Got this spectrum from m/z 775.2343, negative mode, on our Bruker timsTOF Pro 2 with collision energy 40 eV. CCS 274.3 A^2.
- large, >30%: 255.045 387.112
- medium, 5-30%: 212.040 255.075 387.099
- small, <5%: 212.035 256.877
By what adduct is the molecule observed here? [2M-H]-
Which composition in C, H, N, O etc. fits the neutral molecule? C18H20N4O4S
Precursor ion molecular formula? C36H39N8O8S2-
SMILES: COc1ccc(CCNC(=O)NCc2ccc(C#N)cc2)cc1S(N)(=O)=O
